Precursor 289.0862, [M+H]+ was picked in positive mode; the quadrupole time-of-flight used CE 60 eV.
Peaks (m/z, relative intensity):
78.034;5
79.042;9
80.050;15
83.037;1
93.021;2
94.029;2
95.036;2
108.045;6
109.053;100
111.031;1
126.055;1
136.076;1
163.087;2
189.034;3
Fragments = 109.053 C6H7NO+, 108.045 C6H6NO+, 80.050 C5H6N+, 79.042 C5H5N+, 78.034 C5H4N+
Formula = C11H16N2O5S
Rdbe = 5
Groups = carboxylic acid, methoxy, sulfonamide, pyridine
Smiles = COc1cncc(S(=O)(=O)NC(C(=O)O)C(C)C)c1
